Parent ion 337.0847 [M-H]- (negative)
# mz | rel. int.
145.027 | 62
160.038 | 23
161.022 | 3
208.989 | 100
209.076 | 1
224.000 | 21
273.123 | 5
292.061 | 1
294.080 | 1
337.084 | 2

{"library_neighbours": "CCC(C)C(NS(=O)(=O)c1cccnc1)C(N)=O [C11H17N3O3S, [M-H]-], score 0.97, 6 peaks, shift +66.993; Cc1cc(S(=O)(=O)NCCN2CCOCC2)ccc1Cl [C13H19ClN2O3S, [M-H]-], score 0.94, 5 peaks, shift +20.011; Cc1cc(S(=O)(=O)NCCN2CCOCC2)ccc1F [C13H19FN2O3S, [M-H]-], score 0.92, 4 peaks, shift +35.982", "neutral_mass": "338.0912", "candidate_formulas": "C9H19N6O4PS (-1.9 ppm), C13H17F3N2O3S (+2.3 ppm), C18H14F4O2 (-3.0 ppm), C23H14O3 (-6.9 ppm); 97 CHNOPSFCl formulas within 10 ppm", "formula": "C13H17F3N2O3S", "fragments": "224.000 C7H5F3NO2S-; 208.989 C7H4F3O2S-; 145.027 C7H4F3-", "smiles": "CCC(C)C(NS(=O)(=O)c1cccc(C(F)(F)F)c1)C(N)=O", "instrument": "Bruker timsTOF Pro 2", "collision_energy": "40 eV", "ccs": "168.6"}
